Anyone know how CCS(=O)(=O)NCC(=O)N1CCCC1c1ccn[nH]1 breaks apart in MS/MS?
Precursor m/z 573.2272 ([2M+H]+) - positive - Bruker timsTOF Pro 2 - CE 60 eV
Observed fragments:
BEGIN PEAKS
109.075, 18 C6H9N2+
119.062, 22
121.076, 46 C7H9N2+
121.080, 35
138.105, 20
139.087, 36
148.088, 100 C8H10N3+
164.081, 17 C8H10N3O+
176.080, 18 C9H10N3O+
END PEAKS
CCS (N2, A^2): 216.4
